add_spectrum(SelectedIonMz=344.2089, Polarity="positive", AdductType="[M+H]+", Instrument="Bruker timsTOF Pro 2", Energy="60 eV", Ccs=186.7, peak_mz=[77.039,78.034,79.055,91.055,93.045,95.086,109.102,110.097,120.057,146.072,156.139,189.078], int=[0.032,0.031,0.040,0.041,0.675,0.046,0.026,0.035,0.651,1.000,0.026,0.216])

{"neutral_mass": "343.2008", "precursor_ion": "C18H26N5O2+", "fragments": "146.072 C8H8N3+, 120.057 C6H6N3+, 93.045 C5H5N2+", "formula": "C18H25N5O2", "rdbe": "9", "groups": "urea, pyridine, pyrrolidine", "smiles": "CC(NC(=O)N1CCC(C2CCOCC2)C1)c1nnc2ccccn12", "name": "3-(oxan-4-yl)-N-(1-{[1,2,4]triazolo[4,3-a]pyridin-3-yl}ethyl)pyrrolidine-1-carboxamide"}
